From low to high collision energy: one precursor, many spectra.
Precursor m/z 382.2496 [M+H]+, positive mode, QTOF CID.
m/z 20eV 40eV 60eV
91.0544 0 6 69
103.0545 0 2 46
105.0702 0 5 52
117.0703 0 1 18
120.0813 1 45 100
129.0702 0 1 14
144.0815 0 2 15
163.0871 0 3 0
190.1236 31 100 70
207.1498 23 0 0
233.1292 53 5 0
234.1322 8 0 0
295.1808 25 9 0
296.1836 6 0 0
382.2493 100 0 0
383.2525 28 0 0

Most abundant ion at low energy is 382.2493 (C23H32N3O2+); at high energy it is 120.0813 (C8H10N+).
Formula:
C23H31N3O2
What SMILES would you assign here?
CC(CCc1ccccc1)NC(=O)NC(CN1CCOCC1)c1ccccc1
